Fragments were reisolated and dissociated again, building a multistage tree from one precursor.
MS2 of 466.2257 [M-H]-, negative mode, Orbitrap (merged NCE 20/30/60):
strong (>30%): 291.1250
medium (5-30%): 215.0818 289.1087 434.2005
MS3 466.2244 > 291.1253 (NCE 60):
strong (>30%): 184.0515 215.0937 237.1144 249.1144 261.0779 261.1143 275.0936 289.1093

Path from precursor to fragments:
C28H28N5O2- -(C11H13NO)-> C17H15N4O-
Proposed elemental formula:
C28H29N5O2
Tentative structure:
c1ccc(-n2nc(C)c3c(C)c(CCC(=O)NCCc4c[nH]c5ccccc45)c(OC)nc32)cc1
Annotated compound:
N-[2-(1H-INDOL-3-YL)ETHYL]-3-{6-METHOXY-3,4-DIMETHYL-1-PHENYL-1H-PYRAZOLO[3,4-B]PYRIDIN-5-YL}PROPANAMIDE
